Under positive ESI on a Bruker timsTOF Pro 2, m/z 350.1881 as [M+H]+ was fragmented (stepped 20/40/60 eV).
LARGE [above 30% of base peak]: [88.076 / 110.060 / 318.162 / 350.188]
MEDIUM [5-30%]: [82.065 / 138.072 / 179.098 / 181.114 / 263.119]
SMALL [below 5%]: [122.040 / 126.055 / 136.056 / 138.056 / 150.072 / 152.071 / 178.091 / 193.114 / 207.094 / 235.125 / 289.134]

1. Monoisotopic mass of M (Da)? 349.1802
2. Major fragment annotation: 318.162 C17H21FN3O2+; 263.119 C14H16FN2O2+; 181.114 C10H14FN2+; 179.098 C10H12FN2+; 138.072 C8H9FN+; 110.060 C6H8NO+; 88.076 C4H10NO+; 82.065 C5H8N+
3. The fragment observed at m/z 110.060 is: C6H8NO+
4. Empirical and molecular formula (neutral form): C18H24FN3O3
5. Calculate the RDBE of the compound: 8
6. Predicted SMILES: C(CN1CC(C(=O)N2CCN(c3ccc(F)cc3)CC2)CC1=O)OC
